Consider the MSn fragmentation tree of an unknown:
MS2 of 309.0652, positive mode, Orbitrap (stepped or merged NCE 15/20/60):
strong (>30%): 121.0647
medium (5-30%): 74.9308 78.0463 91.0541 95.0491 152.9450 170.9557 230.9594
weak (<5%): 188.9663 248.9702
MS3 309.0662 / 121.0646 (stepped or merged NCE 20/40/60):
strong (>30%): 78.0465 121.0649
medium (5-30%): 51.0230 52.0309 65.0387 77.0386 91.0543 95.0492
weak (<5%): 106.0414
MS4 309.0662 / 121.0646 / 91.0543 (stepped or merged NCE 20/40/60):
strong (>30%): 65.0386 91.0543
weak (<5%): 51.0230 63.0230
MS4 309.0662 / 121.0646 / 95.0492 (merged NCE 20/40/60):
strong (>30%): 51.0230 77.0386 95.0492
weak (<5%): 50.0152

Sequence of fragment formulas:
C12H13N4O4S+, minus C4H4N4O3S gives C8H9O+, minus CH2O gives C7H7+
C12H13N4O4S+, minus C4H4N4O3S gives C8H9O+, minus C2H2 gives C6H7O+
{"adduct": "[M+H]+", "formula": "C12H12N4O4S", "smiles": "O=C(NCc1ccc(OC)cc1)Nc1ncc([N+](=O)[O-])s1", "name": "AR-A014418"}
